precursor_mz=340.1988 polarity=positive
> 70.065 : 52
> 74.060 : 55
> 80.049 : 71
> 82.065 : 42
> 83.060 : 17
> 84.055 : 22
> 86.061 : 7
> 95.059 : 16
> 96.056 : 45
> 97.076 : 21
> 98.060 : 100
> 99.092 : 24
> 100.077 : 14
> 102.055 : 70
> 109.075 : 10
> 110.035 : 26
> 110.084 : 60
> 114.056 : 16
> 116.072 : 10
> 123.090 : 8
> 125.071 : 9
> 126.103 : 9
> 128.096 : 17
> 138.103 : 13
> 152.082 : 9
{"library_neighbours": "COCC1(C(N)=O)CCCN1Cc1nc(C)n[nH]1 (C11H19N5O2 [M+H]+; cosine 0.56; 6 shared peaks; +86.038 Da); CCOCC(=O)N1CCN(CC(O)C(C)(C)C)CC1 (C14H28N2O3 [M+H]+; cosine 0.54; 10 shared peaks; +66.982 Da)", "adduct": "[M+H]+", "neutral_mass": "339.1907", "candidate_formulas": "C16H21N9 (-1.4 ppm), C15H25N5O4 (+2.6 ppm), C13H27F2N5OS (+3.2 ppm); 26 CHNOPSFCl formulas within 10 ppm", "formula": "C15H25N5O4", "fragments": "110.084 C6H10N2+; 102.055 C4H8NO2+; 98.060 C5H8NO+; 96.056 C4H6N3+; 82.065 C5H8N+; 80.049 C5H6N+; 74.060 C3H8NO+; 70.065 C4H8N+", "smiles": "O=C(CN1CC(O)C(N(C)CC(=O)O)C1)N=c1cc[nH]n1CCC", "instrument": "Bruker timsTOF Pro 2", "collision_energy": "60 eV", "ccs": "182.4"}
